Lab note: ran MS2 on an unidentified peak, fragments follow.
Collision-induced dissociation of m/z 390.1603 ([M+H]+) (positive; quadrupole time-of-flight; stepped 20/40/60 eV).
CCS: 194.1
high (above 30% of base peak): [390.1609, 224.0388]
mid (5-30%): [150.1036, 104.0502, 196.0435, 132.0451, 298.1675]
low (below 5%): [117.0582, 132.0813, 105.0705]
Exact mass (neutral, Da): 389.1522
Formula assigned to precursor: C18H24N5O3S+
Major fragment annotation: 224.0388 C10H10NO3S+, 196.0435 C9H10NO2S+, 150.1036 C8H12N3+, 132.0451 C8H6NO+, 104.0502 C7H6N+
m/z 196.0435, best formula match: C9H10NO2S+
The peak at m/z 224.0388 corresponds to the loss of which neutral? C8H14N4
Provide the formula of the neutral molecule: C18H23N5O3S
In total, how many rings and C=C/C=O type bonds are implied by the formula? 10
What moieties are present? amide; aniline nitrogen; sulfonamide; benzene ring
Structure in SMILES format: c1cc(C(=O)NCc2nnc3n2CCCCC3)cc(N2CCCS2(=O)=O)c1
